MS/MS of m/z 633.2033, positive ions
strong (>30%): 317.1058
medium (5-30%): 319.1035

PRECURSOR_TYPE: [2M+H]+
Uncharged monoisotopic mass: 316.0979
Q: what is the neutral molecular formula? C17H17ClN2O2
Which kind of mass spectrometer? Bruker timsTOF Pro 2
Energy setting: 20/40/60 eV combined
Collision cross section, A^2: 230.3
